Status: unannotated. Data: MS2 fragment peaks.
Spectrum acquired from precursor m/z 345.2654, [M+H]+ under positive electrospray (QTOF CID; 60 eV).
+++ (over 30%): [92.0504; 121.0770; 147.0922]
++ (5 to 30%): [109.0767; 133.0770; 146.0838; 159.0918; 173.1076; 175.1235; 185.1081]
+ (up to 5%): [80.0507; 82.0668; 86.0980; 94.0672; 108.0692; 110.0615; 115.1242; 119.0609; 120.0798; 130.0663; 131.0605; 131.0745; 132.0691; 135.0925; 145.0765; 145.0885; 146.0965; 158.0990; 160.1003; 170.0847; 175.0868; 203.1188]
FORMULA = C20H32N4O
SMILES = CCN(CC)C1CCN(C(=O)C2CCN(c3ccc(C)cn3)CC2)C1
